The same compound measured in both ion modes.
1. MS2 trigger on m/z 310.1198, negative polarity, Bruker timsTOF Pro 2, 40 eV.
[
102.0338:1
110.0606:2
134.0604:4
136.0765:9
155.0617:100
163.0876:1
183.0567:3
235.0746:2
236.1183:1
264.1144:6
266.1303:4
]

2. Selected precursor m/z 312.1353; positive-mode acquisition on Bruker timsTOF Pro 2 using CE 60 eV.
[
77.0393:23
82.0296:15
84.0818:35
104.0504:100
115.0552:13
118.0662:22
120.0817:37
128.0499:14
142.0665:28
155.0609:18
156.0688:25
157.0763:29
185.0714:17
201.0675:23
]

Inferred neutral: 311.1271 from 310.1198 as [M-H]-, 311.1280 from 312.1353 as [M+H]+
Question: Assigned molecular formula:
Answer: C17H17N3O3
Question: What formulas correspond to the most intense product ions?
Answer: from the [M-H]- precursor, 266.1303 C16H16N3O-; 264.1144 C16H14N3O-; 183.0567 C11H7N2O-; 155.0617 C10H7N2-
Question: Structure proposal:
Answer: O=C(O)C1CCCCN1C(=O)c1cnc(-c2ccccc2)nc1
